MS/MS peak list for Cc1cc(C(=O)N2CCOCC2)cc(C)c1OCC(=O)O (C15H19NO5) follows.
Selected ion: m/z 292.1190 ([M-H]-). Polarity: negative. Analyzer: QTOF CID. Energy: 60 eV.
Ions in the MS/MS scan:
s (> 30 %) at m/z 120.0572 [C8H8O-], 121.0652 [C8H9O-].
m (5–30 %) at m/z 146.0622 [C9H8NO-], 149.0627 [C9H9O2-], 160.0759.
